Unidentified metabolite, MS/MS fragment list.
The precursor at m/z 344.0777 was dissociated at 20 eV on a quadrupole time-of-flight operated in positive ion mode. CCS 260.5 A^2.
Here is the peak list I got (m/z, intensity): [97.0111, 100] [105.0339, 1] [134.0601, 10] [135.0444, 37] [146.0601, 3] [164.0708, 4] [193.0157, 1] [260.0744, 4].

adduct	[M+H]+
formula	C18H17NO2S2
smiles	O=C(c1cccc(CO)c1)N(Cc1cccs1)Cc1cccs1
